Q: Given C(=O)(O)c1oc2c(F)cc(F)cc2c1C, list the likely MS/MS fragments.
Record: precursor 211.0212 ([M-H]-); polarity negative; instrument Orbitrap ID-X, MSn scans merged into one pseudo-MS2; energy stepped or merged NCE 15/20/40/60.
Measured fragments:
strong (>30%): 73.008 93.014 99.024 119.030 139.036 167.031
medium (5-30%): 113.021 117.014
